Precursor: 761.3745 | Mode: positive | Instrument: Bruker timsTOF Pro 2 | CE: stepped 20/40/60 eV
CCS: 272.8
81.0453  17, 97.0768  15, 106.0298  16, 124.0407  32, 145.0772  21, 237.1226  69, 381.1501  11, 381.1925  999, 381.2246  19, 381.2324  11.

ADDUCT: [2M+H]+
FORMULA: C21H24N4O3
FRAGMENTS: 381.1925 C21H25N4O3+, 237.1226 C12H17N2O3+, 124.0407 C6H6NO2+
SMILES: O=C(CCc1ccon1)NC1CC(Cn2ccnc2-c2ccccc2)CC1O
